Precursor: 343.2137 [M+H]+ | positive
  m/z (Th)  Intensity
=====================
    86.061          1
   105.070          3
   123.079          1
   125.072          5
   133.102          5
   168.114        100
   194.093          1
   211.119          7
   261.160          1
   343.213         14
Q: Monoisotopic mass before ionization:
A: 342.2056
Q: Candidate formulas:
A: C19H26N4O2 (+2.5 ppm), C9H27FN10OS (-2.9 ppm), C12H23FN10O (+7.0 ppm), C16H32F2O3S (+7.0 ppm), C24H26N2 (-9.3 ppm); 33 CHNOPSFCl formulas within 10 ppm
Q: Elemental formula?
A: C19H26N4O2
Q: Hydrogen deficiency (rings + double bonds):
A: 9
Q: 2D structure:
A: Cc1ccc(C(C)CNC(=O)N2CCOC(c3cnn(C)c3)C2)cc1
Q: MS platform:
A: Bruker timsTOF Pro 2
Q: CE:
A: 20 eV
Q: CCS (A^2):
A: 180.0
